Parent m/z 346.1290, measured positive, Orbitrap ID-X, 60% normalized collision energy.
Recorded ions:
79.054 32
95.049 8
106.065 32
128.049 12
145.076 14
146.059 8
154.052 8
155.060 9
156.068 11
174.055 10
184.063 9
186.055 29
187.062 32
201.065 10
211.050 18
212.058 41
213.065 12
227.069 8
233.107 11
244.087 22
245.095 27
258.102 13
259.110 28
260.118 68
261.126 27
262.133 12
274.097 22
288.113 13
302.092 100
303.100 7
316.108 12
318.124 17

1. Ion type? [M+H]+
2. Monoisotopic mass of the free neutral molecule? 345.1226
3. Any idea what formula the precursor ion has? C19H16N5O2+
4. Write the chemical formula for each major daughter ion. 186.055 C11H8NO2+; 128.049 C9H6N+; 79.054 C6H7+
5. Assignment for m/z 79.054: C6H7+
6. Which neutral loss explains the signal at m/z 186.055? C8H8N4
7. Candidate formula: C19H15N5O2
8. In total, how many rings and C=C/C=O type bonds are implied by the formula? 15
9. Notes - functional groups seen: benzene ring; pyridine
10. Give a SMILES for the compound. Cc1ccc(-n2nnnc2-c2cnc3cc4c(cc3c2C)OCO4)cc1
11. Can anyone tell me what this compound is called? 8-methyl-7-[1-(4-methylphenyl)-1H-tetraazol-5-yl][1,3]dioxolo[4,5-g]quinoline
